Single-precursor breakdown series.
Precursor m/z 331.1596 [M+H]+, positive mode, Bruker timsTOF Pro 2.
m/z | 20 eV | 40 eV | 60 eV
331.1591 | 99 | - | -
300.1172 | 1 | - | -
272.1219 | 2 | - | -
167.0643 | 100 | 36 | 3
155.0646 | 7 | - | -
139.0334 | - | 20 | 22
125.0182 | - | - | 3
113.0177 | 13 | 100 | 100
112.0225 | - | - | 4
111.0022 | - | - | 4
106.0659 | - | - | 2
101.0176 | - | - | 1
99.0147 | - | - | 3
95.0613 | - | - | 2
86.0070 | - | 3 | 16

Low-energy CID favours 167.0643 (C8H11N2S+), whereas high-energy CID favours 113.0177 (C4H5N2S+).
Q: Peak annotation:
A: 167.0643 C8H11N2S+; 139.0334 C6H7N2S+; 113.0177 C4H5N2S+; 86.0070 C3H4NS+
Q: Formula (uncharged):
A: C17H22N4OS
Q: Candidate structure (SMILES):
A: CNC(=O)Cc1ccc(NC2CCN(c3nccs3)CC2)cc1
